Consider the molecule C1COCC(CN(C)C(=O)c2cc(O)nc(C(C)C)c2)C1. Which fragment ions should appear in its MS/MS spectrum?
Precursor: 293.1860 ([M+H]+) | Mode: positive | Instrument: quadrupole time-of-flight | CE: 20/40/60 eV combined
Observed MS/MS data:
m/z (Th) | INTENSITY | ion
:--- | :--- | :---
77.039 | 6 | 
91.055 | 8 | 
93.070 | 7 | C7H9+
108.081 | 5 | C7H10N+
136.076 | 14 | C8H10NO+
164.071 | 39 | C9H10NO2+
195.113 | 4 | C10H15N2O2+
293.187 | 100 | C16H25N2O3+
Ion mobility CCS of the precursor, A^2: 172.3
